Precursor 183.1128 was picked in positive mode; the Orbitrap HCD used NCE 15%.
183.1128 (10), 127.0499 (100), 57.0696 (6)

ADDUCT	[M+H]+
FORMULA	C9H14N2O2
PRECURSOR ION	C9H15N2O2+
FRAGMENTS	127.0499 C5H7N2O2+; 57.0696 C4H9+
SMILES	CC(C)(C)n1cc(CC(=O)O)cn1
